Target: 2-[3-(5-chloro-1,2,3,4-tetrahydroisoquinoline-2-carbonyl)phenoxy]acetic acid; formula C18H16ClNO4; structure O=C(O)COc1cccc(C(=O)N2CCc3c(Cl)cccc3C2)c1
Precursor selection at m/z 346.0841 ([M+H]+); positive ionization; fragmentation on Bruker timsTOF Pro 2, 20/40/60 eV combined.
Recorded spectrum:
      M/Z    I(rel) annotation
 346.0850      1.00 C18H17ClNO4+
 179.0347      0.70   C9H7O4+
 151.0378      0.22   C8H7O3+
 116.0621      0.11     C9H8+
 115.0545      0.11     C9H7+
 109.0288      0.13
 105.0337      0.08    C7H5O+
  77.0389      0.11     C6H5+
CCS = 180.8
